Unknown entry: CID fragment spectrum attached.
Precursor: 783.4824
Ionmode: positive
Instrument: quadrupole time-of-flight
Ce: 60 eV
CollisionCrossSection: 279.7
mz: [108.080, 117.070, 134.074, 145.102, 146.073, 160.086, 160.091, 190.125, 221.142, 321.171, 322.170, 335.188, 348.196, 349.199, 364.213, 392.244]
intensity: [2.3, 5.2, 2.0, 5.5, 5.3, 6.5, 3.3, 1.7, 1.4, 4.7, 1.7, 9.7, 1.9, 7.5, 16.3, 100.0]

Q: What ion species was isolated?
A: [2M+H]+
Q: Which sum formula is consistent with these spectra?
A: C23H29N5O
Q: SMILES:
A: Cc1ccccc1C1(C(=O)N2CC3(CN(C)CC3c3ccnc(N)n3)C2)CCC1
